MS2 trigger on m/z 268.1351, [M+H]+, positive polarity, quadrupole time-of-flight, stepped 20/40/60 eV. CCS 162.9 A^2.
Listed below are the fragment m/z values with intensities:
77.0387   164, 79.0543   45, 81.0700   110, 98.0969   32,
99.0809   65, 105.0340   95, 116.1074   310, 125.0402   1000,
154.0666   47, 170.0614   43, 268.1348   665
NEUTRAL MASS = 267.1271
FRAGMENTS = 154.0666 C8H9FNO+, 125.0402 C7H6FO+, 116.1074 C6H14NO+, 105.0340 C7H5O+, 99.0809 C6H11O+, 81.0700 C6H9+, 79.0543 C6H7+, 77.0387 C6H5+
FORMULA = C14H18FNO3
RDBE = 6
GROUPS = amide; phenol; benzene ring; aryl fluoride
SMILES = c1(F)cc(CC(=O)NCC2CCCOC2)ccc1O
NAME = 2-(3-fluoro-4-hydroxyphenyl)-N-[(oxan-3-yl)methyl]acetamide
